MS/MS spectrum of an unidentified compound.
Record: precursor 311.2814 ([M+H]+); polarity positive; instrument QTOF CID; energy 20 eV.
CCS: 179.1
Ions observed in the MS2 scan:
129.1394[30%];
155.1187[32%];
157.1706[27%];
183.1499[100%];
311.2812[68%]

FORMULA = C17H34N4O
SMILES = CN(C)CC1(CNC(=O)NC2CCC(N(C)C)C2)CCCC1
